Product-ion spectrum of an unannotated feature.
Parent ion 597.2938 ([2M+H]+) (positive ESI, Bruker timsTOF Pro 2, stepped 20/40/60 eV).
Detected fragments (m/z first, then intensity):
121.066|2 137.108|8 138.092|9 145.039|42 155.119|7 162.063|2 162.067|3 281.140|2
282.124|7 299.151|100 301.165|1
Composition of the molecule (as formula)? C16H18N4O2
Write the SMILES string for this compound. O=C1CCC(NC(=O)c2cc3cccnc3[nH]2)C(C2CC2)N1
